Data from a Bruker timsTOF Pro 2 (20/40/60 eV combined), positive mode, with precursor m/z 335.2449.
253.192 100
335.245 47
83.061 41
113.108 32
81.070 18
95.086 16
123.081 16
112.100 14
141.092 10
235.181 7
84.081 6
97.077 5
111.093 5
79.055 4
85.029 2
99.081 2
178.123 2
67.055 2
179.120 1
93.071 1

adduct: [M+H]+
neutral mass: 334.2369
candidate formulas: C18H30N4O2 (+2.2 ppm), C17H35ClN2O2 (-3.2 ppm), C16H29F3N4 (+9.5 ppm); 13 CHNOPSFCl formulas within 10 ppm
formula: C18H30N4O2
smiles: C1(CCC(=O)N2CCN(CC)C(c3nccn3C)C2)CCC(C)O1
